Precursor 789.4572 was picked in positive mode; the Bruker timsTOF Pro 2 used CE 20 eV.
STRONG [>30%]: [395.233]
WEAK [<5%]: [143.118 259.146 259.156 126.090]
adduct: [2M+H]+
formula: C24H30N2O3
fragments: 395.233 C24H31N2O3+; 143.118 C7H15N2O+
smiles: CC(=O)N1CCC(NC(=O)C(Oc2cccc(C(C)C)c2)c2ccccc2)CC1
